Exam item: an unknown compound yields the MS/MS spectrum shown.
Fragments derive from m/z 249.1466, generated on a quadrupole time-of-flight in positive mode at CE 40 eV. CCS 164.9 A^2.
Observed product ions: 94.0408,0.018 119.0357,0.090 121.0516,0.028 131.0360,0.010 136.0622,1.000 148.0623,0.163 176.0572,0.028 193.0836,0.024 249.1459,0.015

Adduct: [M+H]+. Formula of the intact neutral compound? C11H16N6O. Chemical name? 2-(6-amino-9H-purin-9-yl)-N-(butan-2-yl)acetamide. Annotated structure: n1(CC(=O)NC(C)CC)cnc2c(N)ncnc21.
